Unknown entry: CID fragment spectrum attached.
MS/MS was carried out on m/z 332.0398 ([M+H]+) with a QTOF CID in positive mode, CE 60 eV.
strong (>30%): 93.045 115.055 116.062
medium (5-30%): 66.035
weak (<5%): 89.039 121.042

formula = C15H14BrN3O
groups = amide, benzene ring, aryl bromide
smiles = c1cc(Br)cc2c1CN(C(=O)c1cnc(C)cn1)CC2
